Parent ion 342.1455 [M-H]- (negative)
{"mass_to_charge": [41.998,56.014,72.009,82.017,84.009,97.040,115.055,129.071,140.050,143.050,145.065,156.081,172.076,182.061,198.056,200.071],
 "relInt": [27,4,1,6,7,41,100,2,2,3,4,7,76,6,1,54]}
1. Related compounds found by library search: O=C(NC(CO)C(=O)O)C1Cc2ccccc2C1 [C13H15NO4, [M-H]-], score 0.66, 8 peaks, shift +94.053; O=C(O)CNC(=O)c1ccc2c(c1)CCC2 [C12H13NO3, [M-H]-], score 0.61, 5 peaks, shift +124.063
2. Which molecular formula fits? C18H21N3O4
3. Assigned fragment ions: 200.071 C12H10NO2-, 172.076 C11H10NO-, 115.055 C9H7-, 97.040 C4H5N2O-, 41.998 CNO-
4. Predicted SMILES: COC(=O)C(Cc1c[nH]n(C)c1=O)NC(=O)C1Cc2ccccc2C1
5. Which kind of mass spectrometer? Orbitrap ID-X
6. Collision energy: NCE 60
